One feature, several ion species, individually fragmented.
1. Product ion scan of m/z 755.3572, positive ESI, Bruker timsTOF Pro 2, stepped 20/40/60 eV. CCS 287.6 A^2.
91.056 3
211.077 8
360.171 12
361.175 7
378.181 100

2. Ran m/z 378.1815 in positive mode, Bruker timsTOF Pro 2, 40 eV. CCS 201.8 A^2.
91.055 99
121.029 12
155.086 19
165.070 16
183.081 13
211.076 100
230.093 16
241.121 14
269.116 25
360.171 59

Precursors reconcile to 377.1750 from 755.3572 as [2M+H]+; 377.1742 from 378.1815 as [M+H]+.
{"formula": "C22H23N3O3", "fragments": "from the [2M+H]+ precursor, 378.181 C22H24N3O3+, 360.171 C22H22N3O2+, 211.077 C14H11O2+", "smiles": "O=C(Nc1cc(C2CCOCC2)[nH]n1)c1cccc(OCc2ccccc2)c1"}
